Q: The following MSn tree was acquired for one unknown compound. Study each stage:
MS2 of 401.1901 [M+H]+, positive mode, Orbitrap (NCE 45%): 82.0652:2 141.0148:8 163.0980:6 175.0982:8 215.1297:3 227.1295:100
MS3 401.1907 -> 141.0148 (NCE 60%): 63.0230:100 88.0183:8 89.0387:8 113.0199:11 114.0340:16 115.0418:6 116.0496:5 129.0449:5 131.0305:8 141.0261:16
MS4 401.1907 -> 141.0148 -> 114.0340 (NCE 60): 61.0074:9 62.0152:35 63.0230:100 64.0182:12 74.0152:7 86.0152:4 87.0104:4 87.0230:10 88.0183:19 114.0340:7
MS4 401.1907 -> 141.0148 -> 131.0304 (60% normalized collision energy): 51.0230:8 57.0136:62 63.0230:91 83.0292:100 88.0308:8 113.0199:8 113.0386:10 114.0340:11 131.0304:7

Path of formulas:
C20H23F2N6O+ -(C13H20N6)-> C7H3F2O+
- Chemical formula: C20H22F2N6O
- SMILES: CCc1c[nH]c2ncnc(N3CCC(N)(CNC(=O)c4ccc(F)cc4F)C3)c12
